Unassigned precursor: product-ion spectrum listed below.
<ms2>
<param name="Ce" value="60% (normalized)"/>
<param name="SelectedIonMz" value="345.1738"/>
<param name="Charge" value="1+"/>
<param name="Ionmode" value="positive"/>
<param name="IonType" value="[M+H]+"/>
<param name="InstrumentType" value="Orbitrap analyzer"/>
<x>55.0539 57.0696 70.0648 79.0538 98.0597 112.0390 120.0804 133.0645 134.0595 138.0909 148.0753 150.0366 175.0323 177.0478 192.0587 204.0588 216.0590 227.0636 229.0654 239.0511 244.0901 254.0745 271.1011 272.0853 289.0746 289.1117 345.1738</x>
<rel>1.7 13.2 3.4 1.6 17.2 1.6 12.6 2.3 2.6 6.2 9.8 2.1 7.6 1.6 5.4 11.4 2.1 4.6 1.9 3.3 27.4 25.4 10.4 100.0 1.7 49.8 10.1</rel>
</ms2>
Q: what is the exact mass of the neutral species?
344.1671
Precursor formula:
C18H25N4OS+
What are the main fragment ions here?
289.1117 C14H17N4OS+, 272.0853 C14H14N3OS+, 254.0745 C14H12N3S+, 244.0901 C13H14N3S+, 98.0597 C5H8NO+
Annotation, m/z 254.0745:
C14H12N3S+
Neutral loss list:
C4H8 (butene) to 289.1117
Q: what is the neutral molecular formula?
C18H24N4OS
Rings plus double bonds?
9
Any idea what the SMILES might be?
CC(C)(C)NC(=O)C1CCN(c2ncnc3sc4c(c23)CCC4)C1
